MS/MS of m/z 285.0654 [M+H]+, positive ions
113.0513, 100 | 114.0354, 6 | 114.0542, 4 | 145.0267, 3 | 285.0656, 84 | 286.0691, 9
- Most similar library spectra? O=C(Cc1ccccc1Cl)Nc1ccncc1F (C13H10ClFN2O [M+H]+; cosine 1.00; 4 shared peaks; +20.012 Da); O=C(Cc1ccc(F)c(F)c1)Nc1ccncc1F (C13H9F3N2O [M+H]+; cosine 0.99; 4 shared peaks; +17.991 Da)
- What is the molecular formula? C13H8F4N2O
- Write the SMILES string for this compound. C(C(=O)Nc1ccncc1F)c1cc(F)c(F)cc1F
- MS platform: Bruker timsTOF Pro 2
- CE: 20 eV
- Collision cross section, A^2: 161.0
